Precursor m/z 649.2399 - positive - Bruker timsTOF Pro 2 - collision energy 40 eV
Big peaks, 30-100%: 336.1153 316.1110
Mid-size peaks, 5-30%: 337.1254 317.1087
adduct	[2M+Na]+
neutral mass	313.1260
formula	C14H20FN3O2S
